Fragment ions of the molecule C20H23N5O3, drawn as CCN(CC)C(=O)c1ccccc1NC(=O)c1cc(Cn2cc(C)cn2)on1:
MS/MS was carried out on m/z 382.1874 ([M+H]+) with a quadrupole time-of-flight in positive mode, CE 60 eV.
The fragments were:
m/z 74.0964,306|90.0341,659|95.0608,363|109.0763,42|118.0289,57|134.0724,64|141.0576,188|144.0440,47|145.0406,54|146.0241,999|169.0527,350|171.0559,90|172.0390,45|196.0397,237|197.0475,311|199.0506,54.
Collision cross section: 196.3
